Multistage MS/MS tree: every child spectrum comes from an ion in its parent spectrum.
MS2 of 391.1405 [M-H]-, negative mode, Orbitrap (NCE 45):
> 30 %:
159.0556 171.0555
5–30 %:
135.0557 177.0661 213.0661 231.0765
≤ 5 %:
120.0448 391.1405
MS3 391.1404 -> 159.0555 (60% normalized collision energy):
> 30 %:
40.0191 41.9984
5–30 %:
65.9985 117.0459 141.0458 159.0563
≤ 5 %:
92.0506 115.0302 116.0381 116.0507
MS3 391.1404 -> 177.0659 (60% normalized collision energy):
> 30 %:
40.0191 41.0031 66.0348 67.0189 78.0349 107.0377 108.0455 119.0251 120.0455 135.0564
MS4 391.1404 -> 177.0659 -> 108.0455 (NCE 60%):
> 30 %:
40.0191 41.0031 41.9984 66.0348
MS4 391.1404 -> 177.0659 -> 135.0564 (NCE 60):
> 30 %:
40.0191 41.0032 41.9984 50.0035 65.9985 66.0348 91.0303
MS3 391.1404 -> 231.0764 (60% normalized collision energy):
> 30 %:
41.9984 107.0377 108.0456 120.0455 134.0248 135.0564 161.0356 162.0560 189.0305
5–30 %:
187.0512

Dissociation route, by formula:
C21H19N4O4- -(C12H12N2O3)-> C9H7N2O-
C21H19N4O4- -(C12H10N2O2)-> C9H9N2O2- -(C3H3NO)-> C6H6NO-
C21H19N4O4- -(C12H10N2O2)-> C9H9N2O2- -(C2H2O)-> C7H7N2O-
C21H19N4O4- -(C9H8N2O)-> C12H11N2O3-
1. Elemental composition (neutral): C21H20N4O4
2. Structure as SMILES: O=C1COc2cc(NC(=O)CCCc3nc(=O)c4ccccc4[nH]3)ccc2N1C
